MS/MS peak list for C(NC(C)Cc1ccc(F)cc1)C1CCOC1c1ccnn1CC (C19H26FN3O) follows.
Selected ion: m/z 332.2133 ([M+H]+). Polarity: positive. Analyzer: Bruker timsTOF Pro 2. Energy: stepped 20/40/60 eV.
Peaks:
94.065,0.03 (C6H8N+)|109.045,1.00 (C7H6F+)|121.076,0.11 (C7H9N2+)|137.076,0.26 (C9H10F+)|137.108,0.04 (C8H13N2+)|166.103,0.33 (C10H13FN+)|167.118,0.93 (C9H15N2O+)|332.213,0.06 (C19H27FN3O+)
Collision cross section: 175.3
